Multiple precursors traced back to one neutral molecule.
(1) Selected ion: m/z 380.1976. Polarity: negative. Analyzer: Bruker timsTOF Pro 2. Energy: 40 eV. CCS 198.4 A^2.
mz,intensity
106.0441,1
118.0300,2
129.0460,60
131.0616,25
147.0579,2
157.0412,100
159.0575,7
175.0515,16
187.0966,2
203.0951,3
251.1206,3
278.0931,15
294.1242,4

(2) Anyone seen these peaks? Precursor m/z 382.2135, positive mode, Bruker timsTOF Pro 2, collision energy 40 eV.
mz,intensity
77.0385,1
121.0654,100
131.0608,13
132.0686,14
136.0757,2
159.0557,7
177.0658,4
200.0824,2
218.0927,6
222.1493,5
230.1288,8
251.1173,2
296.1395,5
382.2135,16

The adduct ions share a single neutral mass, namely 381.2049 from 380.1976 as [M-H]-; 381.2062 from 382.2135 as [M+H]+.
{"formula": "C22H27N3O3", "fragments": "from the [M+H]+ precursor, 230.1288 C13H16N3O+, 159.0557 C9H7N2O+, 132.0686 C8H8N2+, 131.0608 C8H7N2+, 121.0654 C8H9O+", "smiles": "COc1ccc(CN(C(=O)Cc2c[nH]c3ncccc23)C(CO)C(C)C)cc1"}
